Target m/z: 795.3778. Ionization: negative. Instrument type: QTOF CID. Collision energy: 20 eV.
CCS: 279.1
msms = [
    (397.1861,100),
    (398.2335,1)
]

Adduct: [2M-H]-
Neutral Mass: 398.1930
Formula: C19H25F3N4O2
Precursor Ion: C38H49F6N8O4-
Fragments: 397.1861 C19H24F3N4O2-
